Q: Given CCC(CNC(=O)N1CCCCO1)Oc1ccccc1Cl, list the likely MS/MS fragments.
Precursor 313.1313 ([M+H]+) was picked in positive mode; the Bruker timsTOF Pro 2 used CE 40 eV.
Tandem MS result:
mz <- c(86.0608, 88.0766, 114.0554, 131.0820, 142.1234, 143.0821, 185.1292)
intensity <- c(100, 25, 88, 12, 8, 18, 12)
Collision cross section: 170.1
